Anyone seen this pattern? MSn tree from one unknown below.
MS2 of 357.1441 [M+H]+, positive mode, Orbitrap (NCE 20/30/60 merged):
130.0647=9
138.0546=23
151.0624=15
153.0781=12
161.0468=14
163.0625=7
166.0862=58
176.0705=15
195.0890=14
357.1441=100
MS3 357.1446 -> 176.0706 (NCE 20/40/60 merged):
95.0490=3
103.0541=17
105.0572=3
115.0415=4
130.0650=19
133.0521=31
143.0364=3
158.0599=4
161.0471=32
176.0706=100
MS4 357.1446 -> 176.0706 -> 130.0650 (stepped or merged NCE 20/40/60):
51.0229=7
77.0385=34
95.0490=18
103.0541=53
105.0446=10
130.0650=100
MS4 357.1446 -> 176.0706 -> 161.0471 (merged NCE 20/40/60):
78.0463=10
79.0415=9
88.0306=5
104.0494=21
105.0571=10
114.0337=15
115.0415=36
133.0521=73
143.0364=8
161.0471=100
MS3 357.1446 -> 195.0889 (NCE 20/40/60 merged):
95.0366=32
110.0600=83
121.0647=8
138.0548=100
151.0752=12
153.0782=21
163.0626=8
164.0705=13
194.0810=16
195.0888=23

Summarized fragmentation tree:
C19H21N2O5+ -(C9H11NO3)-> C10H10NO2+ -(CH2O2)-> C9H8N+
C19H21N2O5+ -(C9H11NO3)-> C10H10NO2+ -(CH3)-> C9H7NO2+
C19H21N2O5+ -(C9H8NO2)-> C10H13NO3+
Determine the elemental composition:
C19H20N2O5
Best-matching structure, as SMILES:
COc1cc(OC)ccc1NC(=O)COc1cccc2c1CCNC2=O
